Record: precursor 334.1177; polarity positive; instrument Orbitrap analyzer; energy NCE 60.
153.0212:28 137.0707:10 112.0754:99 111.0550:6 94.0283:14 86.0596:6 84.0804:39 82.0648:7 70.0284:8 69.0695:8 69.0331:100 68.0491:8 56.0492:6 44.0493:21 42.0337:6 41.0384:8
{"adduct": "[M+H]+", "formula": "C14H16ClN7O", "fragments": "112.0754 C6H10NO+, 84.0804 C5H10N+, 69.0331 C4H5O+", "smiles": "O=C(CCCn1cnnn1)NCCn1cnc2cc(Cl)ccc21"}
